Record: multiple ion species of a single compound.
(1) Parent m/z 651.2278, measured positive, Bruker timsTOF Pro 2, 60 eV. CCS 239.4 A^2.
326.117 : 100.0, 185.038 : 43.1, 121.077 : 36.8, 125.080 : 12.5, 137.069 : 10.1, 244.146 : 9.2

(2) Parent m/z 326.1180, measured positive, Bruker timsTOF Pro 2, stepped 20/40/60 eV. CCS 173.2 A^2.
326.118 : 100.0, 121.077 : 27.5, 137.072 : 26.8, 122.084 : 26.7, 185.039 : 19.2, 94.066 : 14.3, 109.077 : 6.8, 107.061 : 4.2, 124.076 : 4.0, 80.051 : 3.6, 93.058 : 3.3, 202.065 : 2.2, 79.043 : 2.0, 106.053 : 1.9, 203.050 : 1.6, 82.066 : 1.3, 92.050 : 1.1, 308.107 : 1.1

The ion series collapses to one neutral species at 325.1103 from 651.2278 as [2M+H]+, 325.1107 from 326.1180 as [M+H]+.
{"formula": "C14H19N3O4S", "fragments": "from the [M+H]+ precursor, 185.039 C7H9N2O2S+, 122.084 C7H10N2+, 121.077 C7H9N2+, 109.077 C6H9N2+, 94.066 C6H8N+", "smiles": "CN(C)c1ccc(S(=O)(=O)N2C3CCC2C(C(=O)O)C3)cn1", "name": "7-{[6-(dimethylamino)pyridin-3-yl]sulfonyl}-7-azabicyclo[2.2.1]heptane-2-carboxylic acid"}
